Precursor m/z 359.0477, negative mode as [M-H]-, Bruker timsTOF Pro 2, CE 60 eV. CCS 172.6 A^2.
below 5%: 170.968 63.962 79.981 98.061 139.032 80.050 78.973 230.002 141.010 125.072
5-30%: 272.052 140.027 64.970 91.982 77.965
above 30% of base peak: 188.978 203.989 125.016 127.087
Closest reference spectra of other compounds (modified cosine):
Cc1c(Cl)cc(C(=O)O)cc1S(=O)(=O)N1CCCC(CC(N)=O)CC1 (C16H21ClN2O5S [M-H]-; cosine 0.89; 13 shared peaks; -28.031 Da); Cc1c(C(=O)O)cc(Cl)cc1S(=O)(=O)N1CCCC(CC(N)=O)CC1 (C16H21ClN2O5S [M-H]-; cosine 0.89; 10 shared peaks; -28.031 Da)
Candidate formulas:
C14H17ClN2O5S (+0.9 ppm), C18H11F3N2OS (+1.5 ppm), C10H15F6O5P (-3.2 ppm), C11H12F4N2O7 (-8.6 ppm); 155 CHNOPSFCl formulas within 10 ppm
Candidate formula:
C14H17ClN2O5S
Molecular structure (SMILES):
Cc1c(Cl)cc(C(=O)O)cc1S(=O)(=O)N1CCCC(C(N)=O)C1
